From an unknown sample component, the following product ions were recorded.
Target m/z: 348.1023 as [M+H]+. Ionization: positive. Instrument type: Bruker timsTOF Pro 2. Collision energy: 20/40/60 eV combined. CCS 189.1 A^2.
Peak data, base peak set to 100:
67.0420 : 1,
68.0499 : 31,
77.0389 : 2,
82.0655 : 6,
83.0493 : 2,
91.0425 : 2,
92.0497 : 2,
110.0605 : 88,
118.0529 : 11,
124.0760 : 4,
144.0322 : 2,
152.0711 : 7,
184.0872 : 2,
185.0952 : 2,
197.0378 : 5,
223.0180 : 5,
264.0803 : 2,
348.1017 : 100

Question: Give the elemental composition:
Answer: C16H17N3O4S
Question: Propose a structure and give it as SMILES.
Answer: Cc1noc(C)c1CCc1nc(-c2ccc(S(C)(=O)=O)cc2)no1
